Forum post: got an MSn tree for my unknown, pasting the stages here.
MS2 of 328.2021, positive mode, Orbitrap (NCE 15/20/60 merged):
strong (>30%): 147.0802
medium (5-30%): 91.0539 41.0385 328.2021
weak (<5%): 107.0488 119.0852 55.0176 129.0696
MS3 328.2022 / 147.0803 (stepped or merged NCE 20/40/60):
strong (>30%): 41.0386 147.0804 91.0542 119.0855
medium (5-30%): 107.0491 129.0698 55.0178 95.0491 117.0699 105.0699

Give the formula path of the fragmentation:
C19H26N3O2+, minus C9H15N3O gives C10H11O+
{"adduct": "[M+H]+", "formula": "C19H25N3O2", "smiles": "OC1CC(Cn2cccn2)CC1NCc1ccc(OC2CC2)cc1"}
